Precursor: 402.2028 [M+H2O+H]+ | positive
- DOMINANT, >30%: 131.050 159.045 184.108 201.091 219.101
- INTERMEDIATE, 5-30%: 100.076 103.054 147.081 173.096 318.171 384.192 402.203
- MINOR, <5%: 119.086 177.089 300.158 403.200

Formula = C21H25N3O4
Neutral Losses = H2O (water) to 384.192
Groups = amide; benzene ring; pyrrolidine
Smiles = CCOc1ccc2c(c1)C(NC(=O)c1c[nH]c(C(=O)N3CCCC3)c1)CCO2
Instrument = Bruker timsTOF Pro 2
Collision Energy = 20/40/60 eV combined
Ccs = 199.3
